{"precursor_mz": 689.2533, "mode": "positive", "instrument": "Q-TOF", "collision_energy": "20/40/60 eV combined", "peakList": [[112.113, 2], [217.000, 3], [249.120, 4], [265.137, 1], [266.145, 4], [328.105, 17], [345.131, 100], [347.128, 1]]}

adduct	[2M+H]+
formula	C15H24N2O3S2
precursor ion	C30H49N4O6S4+
fragments	328.105 C15H22NO3S2+
smiles	Cc1sc(C(=O)N2CCCC(C)C2CN)cc1CS(C)(=O)=O
name	1-{1-[4-(methanesulfonylmethyl)-5-methylthiophene-2-carbonyl]-3-methylpiperidin-2-yl}methanamine
